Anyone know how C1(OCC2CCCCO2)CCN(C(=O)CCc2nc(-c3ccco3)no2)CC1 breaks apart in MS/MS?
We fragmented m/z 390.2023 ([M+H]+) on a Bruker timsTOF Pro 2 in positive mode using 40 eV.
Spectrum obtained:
81.070 10
82.029 14
84.044 8
84.081 18
100.040 13
107.061 7
112.040 15
120.045 55
121.042 17
135.056 21
138.092 42
163.051 100
166.087 50
191.046 10
254.176 8
282.171 76
Ion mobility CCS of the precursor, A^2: 195.4
